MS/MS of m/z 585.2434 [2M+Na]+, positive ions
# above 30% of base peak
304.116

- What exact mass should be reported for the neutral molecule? 281.1263
- Composition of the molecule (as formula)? C14H19NO5
- What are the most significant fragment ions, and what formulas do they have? 304.116 C14H19NNaO5+
- MS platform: Bruker timsTOF Pro 2
- Which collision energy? 20 eV
- Collision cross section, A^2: 235.7
